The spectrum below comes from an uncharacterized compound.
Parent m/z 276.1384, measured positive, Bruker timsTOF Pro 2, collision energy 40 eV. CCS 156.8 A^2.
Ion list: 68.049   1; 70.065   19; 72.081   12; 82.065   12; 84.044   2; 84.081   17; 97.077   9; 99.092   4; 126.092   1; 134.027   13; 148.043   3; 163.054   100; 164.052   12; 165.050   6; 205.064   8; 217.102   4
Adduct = [M+H]+
Formula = C11H21N3O3S
Groups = amide; sulfonamide; piperidine; pyrrolidine
Smiles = CC(=O)NC1CCCN(S(=O)(=O)N2CCCC2)C1
